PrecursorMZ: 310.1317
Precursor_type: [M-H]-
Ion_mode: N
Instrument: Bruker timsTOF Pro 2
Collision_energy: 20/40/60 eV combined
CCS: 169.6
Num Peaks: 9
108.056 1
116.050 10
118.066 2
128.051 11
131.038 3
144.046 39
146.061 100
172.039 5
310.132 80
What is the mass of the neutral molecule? 311.1382. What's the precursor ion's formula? C16H16N5O2-. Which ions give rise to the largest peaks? 172.039 C10H6NO2-; 146.061 C9H8NO-; 144.046 C9H6NO-; 128.051 C9H6N-; 116.050 C8H6N-. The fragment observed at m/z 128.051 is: C9H6N-. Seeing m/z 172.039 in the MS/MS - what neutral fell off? C6H10N4. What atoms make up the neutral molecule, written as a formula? C16H17N5O2. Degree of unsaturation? 11. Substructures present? amide, lactam, benzene ring. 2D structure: O=C1CC(C(=O)NCc2nnc3n2CCC3)c2ccccc2N1.
